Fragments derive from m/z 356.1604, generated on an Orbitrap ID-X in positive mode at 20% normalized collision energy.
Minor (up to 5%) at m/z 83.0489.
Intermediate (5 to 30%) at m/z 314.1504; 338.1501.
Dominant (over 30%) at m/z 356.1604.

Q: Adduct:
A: [M+H]+
Q: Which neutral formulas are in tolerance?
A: C19H21N3O4 (-0.2 ppm), C12H23F6N3S (+4.0 ppm), C10H20F3N9S (+4.7 ppm), C17H26NO5P (-4.9 ppm); 30 CHNOPSFCl formulas within 5 ppm
Q: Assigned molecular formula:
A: C19H21N3O4
Q: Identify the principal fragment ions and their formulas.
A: 338.1501 C19H20N3O3+; 314.1504 C17H20N3O3+
Q: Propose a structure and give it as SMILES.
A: c1ccc(NC(C)=O)c2nccc(C(=O)N3CCC4(CC3)OCCO4)c12
Q: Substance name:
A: N-(4-{1,4-DIOXA-8-AZASPIRO[4.5]DECANE-8-CARBONYL}QUINOLIN-8-YL)ACETAMIDE
